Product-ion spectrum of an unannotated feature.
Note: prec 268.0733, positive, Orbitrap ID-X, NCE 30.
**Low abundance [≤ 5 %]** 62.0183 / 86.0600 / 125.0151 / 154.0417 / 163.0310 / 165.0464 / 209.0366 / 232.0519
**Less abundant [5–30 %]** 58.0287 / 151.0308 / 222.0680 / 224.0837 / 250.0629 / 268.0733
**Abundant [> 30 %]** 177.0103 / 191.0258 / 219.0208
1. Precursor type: [M+H]+
2. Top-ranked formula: C13H14ClNO3
3. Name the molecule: 2-(3-chlorophenyl)-1-methyl-6-oxopiperidine-3-carboxylic acid
4. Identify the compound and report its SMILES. CN1C(=O)CCC(C(=O)O)C1c1cccc(Cl)c1
